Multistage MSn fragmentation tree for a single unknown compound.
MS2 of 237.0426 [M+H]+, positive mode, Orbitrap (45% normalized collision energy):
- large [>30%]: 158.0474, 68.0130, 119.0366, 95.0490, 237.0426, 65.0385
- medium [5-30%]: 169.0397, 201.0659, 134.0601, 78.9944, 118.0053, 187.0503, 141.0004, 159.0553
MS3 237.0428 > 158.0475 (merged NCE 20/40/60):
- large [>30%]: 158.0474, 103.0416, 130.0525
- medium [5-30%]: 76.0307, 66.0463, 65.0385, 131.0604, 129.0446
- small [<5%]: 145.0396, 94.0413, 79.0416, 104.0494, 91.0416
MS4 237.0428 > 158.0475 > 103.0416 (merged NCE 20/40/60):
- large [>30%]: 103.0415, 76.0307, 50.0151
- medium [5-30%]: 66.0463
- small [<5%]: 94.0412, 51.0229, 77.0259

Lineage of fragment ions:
C11H10ClN2O2+ -(C2H4ClO)-> C9H6N2O+ -(C2HNO)-> C7H5N+
FORMULA	C11H9ClN2O2
CLASS	Organoheterocyclic compounds > Diazines > Pyridazines and derivatives
SMILES	COc1cc(Cl)nn(-c2ccccc2)c1=O
